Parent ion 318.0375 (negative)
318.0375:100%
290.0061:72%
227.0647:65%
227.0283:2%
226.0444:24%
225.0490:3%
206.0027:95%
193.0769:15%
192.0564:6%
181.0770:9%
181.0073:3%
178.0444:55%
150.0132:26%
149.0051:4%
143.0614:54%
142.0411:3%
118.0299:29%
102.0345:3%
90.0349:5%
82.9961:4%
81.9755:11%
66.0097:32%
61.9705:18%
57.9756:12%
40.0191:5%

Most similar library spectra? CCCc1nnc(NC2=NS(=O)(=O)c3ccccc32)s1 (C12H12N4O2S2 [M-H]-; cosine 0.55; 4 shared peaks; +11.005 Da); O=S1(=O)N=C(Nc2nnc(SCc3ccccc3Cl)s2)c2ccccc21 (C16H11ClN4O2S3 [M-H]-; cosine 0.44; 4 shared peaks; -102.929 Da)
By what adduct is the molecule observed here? [M-H]-
Neutral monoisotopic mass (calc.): 319.0449
Formula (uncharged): C14H13N3O2S2
Deduce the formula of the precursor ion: C14H12N3O2S2-
Losses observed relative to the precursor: C2H4 (ethylene) to 290.0061
Calc. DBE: 10
Which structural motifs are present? sulfonamide, benzene ring, thiazole
Canonical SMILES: O=S1(=O)N=C(Nc2nc3c(s2)CCCC3)c2ccccc21
Which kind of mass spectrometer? Orbitrap ID-X, MSn scans merged into one pseudo-MS2
Energy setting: NCE 20/40/60 merged
